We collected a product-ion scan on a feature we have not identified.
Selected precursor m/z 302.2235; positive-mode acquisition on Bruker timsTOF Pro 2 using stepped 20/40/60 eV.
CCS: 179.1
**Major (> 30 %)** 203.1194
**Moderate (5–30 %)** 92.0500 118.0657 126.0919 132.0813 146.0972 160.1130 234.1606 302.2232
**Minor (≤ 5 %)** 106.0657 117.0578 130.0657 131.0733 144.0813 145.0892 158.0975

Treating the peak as [M+H]+ leaves a neutral of 302.2235 - 1.0073 = 301.2162 Da.
How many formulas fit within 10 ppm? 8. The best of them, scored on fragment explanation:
C15H28FN3O2 -1.1 ppm, 62%
C18H27N3O +2.7 ppm, 100%
C16H32NO2P -2.8 ppm, 62%
C18H27N3O was retained as the molecular formula: +2.7 ppm, RDBE 7, best fragment agreement.
Candidate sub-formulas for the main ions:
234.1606 C13H20N3O+, loss of C5H8
203.1194 C12H15N2O+, loss of C6H13N
160.1130 C11H14N+, loss of C7H14N2O
146.0972 C10H12N+, loss of C8H16N2O
132.0813 C9H10N+, loss of C9H18N2O
130.0657 C9H8N+, loss of C9H20N2O
126.0919 C7H12NO+, loss of C11H16N2
118.0657 C8H8N+, loss of C10H20N2O
92.0500 C6H6N+, loss of C12H22N2O
These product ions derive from c1ccc(CC2CCN(C(=O)N(C)C3CCCC3)CC2)cn1, molecular formula C18H27N3O.
